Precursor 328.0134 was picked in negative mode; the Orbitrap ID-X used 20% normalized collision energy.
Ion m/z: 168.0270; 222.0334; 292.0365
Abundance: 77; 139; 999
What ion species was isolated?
[M+Cl]-
Formula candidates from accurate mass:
C9H12ClF4NO3 (-0.6 ppm), C10H10F3N3O2S (-2.0 ppm), C6H17FN3O3PS2 (+2.4 ppm), C7H17ClNO7P (+3.0 ppm); 25 CHNOPSFCl formulas within 5 ppm
What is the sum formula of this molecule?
C10H10F3N3O2S
Can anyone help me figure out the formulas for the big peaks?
292.0365 C10H9F3N3O2S-, 222.0334 C9H8N3O2S-
2D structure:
CC(O)(CNC(=O)c1csc2cncn12)C(F)(F)F
Compound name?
N-(3,3,3-trifluoro-2-hydroxy-2-methylpropyl)imidazo[4,3-b][1,3]thiazole-3-carboxamide
